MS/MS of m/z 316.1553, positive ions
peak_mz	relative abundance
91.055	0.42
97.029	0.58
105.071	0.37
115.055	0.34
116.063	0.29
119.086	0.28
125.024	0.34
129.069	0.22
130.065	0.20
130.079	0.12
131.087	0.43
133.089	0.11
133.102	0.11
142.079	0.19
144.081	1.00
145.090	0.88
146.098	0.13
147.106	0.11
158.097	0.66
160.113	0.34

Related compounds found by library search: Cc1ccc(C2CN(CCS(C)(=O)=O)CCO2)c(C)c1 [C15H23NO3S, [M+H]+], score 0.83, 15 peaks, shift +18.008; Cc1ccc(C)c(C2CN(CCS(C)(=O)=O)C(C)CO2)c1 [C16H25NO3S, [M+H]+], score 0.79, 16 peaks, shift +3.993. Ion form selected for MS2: [M+H]+. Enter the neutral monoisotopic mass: 315.1471. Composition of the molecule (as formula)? C18H21NO4. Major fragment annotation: 158.097 C11H12N+; 145.090 C10H11N+; 144.081 C10H10N+. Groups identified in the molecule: tertiary amine; benzene ring; morpholine. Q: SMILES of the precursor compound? Cc1ccc(C2CN(Cc3cc(=O)c(O)co3)CCO2)c(C)c1. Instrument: Bruker timsTOF Pro 2. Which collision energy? 60 eV. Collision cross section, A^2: 181.9.
